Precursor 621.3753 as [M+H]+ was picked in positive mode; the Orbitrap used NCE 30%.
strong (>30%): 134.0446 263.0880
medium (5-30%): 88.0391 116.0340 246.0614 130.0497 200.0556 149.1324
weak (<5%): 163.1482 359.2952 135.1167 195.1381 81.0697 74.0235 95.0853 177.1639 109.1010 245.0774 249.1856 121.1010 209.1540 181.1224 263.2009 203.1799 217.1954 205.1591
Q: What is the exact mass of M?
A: 620.3673
Q: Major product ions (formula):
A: 263.0880 C9H15N2O7+; 134.0446 C4H8NO4+; 88.0391 C3H6NO2+
Q: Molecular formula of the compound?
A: C33H52N2O9
Q: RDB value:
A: 9
Q: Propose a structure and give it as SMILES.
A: NC(CCC(=O)NC(CC(=O)O)C(=O)OC1CCC2(C)C(CCC3C2CCC2(C)C(C(C)CCC(=O)O)CCC32)C1)C(=O)O
Q: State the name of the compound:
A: GSTO-IN-2
